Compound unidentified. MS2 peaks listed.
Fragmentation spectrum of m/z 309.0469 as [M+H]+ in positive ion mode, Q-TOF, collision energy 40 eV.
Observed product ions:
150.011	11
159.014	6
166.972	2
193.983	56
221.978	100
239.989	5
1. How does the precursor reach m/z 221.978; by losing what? C4H9NO
2. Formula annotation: C14H13ClN2O2S
3. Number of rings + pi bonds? 9
4. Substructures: amide, methoxy, benzene ring, thiazole, aryl chloride
5. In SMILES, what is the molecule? C(=O)(c1csc(-c2ccccc2Cl)n1)N1CC(OC)C1
